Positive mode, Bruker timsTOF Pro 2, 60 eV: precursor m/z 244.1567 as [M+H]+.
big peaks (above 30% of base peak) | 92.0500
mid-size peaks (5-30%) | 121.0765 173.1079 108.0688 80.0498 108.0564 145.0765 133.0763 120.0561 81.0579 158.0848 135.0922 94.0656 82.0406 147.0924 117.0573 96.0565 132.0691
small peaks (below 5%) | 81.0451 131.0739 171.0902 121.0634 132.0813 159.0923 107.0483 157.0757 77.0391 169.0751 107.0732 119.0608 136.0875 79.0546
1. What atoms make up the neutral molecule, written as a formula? C13H17N5
2. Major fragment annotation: 173.1079 C11H13N2+; 145.0765 C9H9N2+; 133.0763 C8H9N2+; 121.0765 C7H9N2+; 108.0688 C6H8N2+; 108.0564 C5H6N3+; 92.0500 C6H6N+; 80.0498 C5H6N+
3. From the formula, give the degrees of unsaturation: 8
4. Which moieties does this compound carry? pyridine; piperidine
5. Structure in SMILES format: Cc1cccc(N2CCC(c3nnc[nH]3)CC2)n1
6. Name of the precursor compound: 2-methyl-6-[4-(4H-1,2,4-triazol-3-yl)piperidin-1-yl]pyridine
